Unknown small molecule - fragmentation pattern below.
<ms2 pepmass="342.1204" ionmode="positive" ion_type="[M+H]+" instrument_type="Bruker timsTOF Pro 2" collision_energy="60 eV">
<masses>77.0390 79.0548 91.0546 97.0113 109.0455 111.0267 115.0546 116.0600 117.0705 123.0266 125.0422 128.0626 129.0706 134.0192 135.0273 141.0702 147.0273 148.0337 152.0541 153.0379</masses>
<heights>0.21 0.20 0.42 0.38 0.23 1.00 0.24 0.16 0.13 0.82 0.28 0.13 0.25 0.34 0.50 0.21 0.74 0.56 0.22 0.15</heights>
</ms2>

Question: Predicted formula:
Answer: C16H23NO3S2
Question: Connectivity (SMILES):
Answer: O=S(=O)(CC1CCC1)N1CCC2(CC1)OCCc1ccsc12
Question: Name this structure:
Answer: 1-cyclobutylmethanesulfonyl-4',5'-dihydrospiro[piperidine-4,7'-thieno[2,3-c]pyran]
